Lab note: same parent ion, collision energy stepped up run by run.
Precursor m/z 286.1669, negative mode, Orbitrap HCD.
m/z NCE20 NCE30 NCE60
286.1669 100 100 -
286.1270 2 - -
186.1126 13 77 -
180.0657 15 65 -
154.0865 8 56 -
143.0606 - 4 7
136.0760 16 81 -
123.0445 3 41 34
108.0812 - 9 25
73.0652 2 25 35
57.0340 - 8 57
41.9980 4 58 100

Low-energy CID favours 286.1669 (C14H24NO5-), whereas high-energy CID favours 41.9980 (CNO-).
Anyone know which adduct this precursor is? [M-H]-. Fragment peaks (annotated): 186.1126 C9H16NO3-; 180.0657 C9H10NO3-; 154.0865 C8H12NO2-; 136.0760 C8H10NO-; 123.0445 C7H7O2-; 108.0812 C7H10N-; 73.0652 C4H9O-; 57.0340 C3H5O-. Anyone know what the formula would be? C14H25NO5. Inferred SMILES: COC(C(C)C(=O)O)C1CCCN1C(=O)OC(C)(C)C.
